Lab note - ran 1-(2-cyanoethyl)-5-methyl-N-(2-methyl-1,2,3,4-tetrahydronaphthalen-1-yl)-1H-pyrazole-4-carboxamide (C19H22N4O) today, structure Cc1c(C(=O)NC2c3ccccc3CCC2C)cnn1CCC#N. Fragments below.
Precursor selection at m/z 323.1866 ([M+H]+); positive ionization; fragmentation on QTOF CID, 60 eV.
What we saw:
**+++, > 30 %** 117.0702 [C9H9+]	91.0545 [C7H7+]	105.0703 [C8H9+]	145.1018 [C11H13+]	130.0780 [C10H10+]	115.0545 [C9H7+]
**++, 5–30 %** 116.0620 [C9H8+]	109.0397 [C5H5N2O+]
